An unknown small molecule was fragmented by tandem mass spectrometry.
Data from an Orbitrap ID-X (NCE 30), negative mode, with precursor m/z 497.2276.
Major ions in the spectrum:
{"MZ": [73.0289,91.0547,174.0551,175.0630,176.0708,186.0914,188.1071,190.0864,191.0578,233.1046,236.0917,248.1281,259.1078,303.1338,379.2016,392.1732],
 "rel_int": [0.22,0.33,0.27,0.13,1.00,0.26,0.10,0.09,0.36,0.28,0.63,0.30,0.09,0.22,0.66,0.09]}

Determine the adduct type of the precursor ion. [M-H]-. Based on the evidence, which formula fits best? C27H34N2O7. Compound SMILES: CCOC(=O)C(CCc1ccccc1)NC(C)C(=O)N1Cc2cc(OC)c(OC)cc2CC1C(=O)O. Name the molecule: Moexipril.
